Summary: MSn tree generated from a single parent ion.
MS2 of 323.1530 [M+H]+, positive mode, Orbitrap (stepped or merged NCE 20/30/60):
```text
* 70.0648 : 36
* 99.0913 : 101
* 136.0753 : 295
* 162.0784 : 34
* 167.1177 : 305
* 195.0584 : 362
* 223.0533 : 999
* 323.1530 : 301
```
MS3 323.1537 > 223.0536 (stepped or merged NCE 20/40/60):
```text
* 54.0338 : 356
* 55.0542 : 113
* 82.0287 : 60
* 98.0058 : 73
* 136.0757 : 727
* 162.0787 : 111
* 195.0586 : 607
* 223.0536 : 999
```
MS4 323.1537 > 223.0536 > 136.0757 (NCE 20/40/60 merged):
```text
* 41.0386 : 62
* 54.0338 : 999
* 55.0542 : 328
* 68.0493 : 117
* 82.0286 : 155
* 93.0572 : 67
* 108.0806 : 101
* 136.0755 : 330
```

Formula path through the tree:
C15H23N4O2S+ -(C5H12N2)-> C10H11N2O2S+ -(C2HNOS)-> C8H10NO+
Question: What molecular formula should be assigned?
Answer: C15H22N4O2S
Question: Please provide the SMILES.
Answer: Cc1nc2n(c(=O)c1C)C(CC(=O)N1CCN(C)CC1)CS2
